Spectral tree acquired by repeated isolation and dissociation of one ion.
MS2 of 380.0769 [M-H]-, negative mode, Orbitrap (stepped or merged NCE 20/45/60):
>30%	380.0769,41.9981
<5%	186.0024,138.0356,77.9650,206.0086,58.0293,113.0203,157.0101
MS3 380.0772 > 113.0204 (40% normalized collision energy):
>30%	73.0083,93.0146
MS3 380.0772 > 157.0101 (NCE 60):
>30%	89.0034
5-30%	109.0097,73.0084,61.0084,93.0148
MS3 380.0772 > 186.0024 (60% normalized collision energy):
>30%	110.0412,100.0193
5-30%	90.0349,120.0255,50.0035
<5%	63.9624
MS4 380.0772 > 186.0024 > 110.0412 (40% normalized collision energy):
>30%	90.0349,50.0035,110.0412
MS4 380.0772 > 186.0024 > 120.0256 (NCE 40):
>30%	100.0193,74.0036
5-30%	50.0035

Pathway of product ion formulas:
C18H16F2NO4S- -(C12H13NO4S)-> C6H3F2-
C18H16F2NO4S- -(C8H12F2O3)-> C10H4NOS-
1. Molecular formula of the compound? C18H17F2NO4S
2. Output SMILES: O=C(CC1OCCc2ccccc21)NS(=O)(=O)Cc1cccc(F)c1F
